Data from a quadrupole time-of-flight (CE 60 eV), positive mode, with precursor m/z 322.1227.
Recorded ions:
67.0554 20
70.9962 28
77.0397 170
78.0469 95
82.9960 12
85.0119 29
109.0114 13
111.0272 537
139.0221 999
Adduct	[M+H]+
Candidate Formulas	C15H19N3O3S (+2.2 ppm), C11H18F2N5O2P (-3.7 ppm), C11H23F3NO2PS (+4.7 ppm), C12H21Cl2N5O (+9.7 ppm), C12H15N7O4 (-9.7 ppm); 53 CHNOPSFCl formulas within 10 ppm
Formula	C15H19N3O3S
Fragments	139.0221 C7H7OS+; 111.0272 C6H7S+
Smiles	COC1CC(c2nnc(C)o2)N(C(=O)c2cc(C)sc2C)C1
